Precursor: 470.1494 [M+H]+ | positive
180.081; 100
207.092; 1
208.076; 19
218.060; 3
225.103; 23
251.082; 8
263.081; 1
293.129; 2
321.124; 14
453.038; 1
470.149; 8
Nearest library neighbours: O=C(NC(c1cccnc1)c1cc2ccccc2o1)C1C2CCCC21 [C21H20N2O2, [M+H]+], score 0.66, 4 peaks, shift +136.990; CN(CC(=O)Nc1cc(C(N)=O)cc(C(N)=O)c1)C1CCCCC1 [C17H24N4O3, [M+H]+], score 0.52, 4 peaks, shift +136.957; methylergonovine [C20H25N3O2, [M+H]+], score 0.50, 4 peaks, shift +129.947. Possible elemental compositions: C22H20F5N3O3 (-0.8 ppm), C20H30Cl2FNO6 (-2.8 ppm), C25H22F3N3OS (-3.1 ppm), C26H15N9O (+4.6 ppm); 146 CHNOPSFCl formulas within 5 ppm. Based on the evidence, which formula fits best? C22H20F5N3O3. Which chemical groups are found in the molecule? amide; lactam; benzene ring; trifluoromethyl. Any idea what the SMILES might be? CC(C)(C(=O)NCC(F)(F)C(F)(F)F)C(=O)NC1C(=O)Nc2ccccc2-c2ccccc21. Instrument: Orbitrap ID-X. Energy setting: NCE 20.
